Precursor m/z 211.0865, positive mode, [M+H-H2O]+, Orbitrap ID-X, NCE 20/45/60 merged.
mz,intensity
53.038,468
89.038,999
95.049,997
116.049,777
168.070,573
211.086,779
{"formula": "C13H12N2O2", "smiles": "O=C(O)c1cc(C2CC2)nn1-c1ccccc1"}
